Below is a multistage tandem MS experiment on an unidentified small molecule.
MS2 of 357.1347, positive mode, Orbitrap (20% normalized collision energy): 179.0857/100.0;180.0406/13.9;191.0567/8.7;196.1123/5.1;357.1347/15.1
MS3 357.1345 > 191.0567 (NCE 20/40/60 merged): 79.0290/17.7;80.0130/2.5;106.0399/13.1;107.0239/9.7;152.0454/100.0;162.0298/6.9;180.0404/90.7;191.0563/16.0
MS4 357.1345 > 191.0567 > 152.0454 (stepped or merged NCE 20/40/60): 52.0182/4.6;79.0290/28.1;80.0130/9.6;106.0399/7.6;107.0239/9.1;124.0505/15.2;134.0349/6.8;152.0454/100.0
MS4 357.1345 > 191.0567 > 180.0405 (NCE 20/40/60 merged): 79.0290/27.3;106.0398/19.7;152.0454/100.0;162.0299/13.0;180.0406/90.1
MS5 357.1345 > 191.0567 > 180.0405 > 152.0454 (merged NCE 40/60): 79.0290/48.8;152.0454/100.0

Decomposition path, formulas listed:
C21H17N4O2+ -(C13H10)-> C8H7N4O2+ -(C2HN)-> C6H6N3O2+
Q: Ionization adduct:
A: [M+H]+
Q: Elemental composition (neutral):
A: C21H16N4O2
Q: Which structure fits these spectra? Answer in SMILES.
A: O=C(c1ccc2[nH]c(=O)[nH]c2n1)N1Cc2ccccc2-c2ccccc2C1
